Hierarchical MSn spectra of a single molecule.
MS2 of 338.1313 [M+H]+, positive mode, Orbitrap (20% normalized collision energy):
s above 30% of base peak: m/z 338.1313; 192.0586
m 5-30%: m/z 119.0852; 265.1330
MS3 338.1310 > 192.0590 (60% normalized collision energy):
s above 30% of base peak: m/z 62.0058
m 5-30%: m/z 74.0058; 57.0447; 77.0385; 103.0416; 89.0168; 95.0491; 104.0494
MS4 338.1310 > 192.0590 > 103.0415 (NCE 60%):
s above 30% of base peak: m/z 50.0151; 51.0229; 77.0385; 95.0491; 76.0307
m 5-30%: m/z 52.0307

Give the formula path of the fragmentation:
C19H20N3OS+ -(C10H10O)-> C9H10N3S+
FORMULA: C19H19N3OS
NAME: N-methyl-2-phenyl-N-(5-phenyl-1,3,4-thiadiazol-2-yl)butanamide
SMILES: C(=O)(C(CC)c1ccccc1)N(C)c1nnc(-c2ccccc2)s1
